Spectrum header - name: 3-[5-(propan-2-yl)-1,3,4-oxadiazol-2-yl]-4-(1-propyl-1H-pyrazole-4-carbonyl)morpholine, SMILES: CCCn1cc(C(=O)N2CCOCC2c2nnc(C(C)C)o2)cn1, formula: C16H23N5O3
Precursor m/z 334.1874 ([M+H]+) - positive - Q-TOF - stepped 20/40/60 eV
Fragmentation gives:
95.025 [62] C4H3N2O+, 137.072 [100] C7H9N2O+
Collision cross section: 183.3
